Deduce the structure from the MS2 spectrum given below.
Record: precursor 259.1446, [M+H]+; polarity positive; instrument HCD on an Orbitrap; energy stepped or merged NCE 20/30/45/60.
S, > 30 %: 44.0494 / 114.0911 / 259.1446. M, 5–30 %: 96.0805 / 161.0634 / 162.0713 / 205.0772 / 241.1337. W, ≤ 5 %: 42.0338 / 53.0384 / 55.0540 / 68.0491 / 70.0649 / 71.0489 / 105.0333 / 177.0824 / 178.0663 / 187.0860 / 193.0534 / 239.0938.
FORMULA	C15H18N2O2
SMILES	OC1CCN(Cc2cc(-c3ccccc3)on2)CC1
